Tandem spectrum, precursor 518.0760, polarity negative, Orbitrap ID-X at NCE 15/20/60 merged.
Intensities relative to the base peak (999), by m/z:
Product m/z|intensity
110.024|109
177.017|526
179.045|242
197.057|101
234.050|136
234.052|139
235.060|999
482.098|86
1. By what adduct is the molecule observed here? [M+Cl]-
2. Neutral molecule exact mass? 483.1064
3. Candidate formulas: C24H19F2N3O4S (+0.3 ppm), C21H24Cl2FN5OS (+0.7 ppm), C21H23ClF5NO2S (+1.6 ppm), C24H22FN3O3S2 (-4.3 ppm); 200 CHNOPSFCl formulas within 5 ppm
4. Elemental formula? C24H19F2N3O4S
5. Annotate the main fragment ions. 482.098 C24H18F2N3O4S-, 197.057 C8H9N2O4-, 110.024 C5H4NO2-
6. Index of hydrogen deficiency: 16
7. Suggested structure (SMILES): O=C1c2c(O)c(=O)ccn2N(C2c3ccccc3SCc3c2ccc(F)c3F)C2COCCN12
8. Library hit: Baloxavir
